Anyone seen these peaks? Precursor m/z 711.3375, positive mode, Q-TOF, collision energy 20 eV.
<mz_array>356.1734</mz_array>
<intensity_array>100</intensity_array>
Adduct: [2M+H]+
Neutral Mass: 355.1644
Formula: C18H21N5O3
Fragments: 356.1734 C18H22N5O3+
